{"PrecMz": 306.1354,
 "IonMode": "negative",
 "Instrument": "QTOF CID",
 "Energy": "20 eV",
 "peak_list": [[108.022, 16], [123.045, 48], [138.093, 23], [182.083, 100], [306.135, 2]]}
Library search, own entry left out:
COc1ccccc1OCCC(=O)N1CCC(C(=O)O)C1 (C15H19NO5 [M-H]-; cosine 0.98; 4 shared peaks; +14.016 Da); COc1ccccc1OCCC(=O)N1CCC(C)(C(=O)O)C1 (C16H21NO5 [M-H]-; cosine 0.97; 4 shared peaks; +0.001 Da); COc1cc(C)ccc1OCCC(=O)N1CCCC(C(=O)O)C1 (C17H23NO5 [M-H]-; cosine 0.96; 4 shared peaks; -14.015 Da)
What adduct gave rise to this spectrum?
[M-H]-
Neutral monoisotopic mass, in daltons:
307.1420
Molecular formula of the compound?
C16H21NO5
Interpreted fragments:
182.083 C9H12NO3-; 138.093 C8H12NO-; 123.045 C7H7O2-; 108.022 C6H4O2-
Known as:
1-[3-(2-methoxyphenoxy)propanoyl]piperidine-3-carboxylic acid
Structure, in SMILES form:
COc1ccccc1OCCC(=O)N1CCCC(C(=O)O)C1
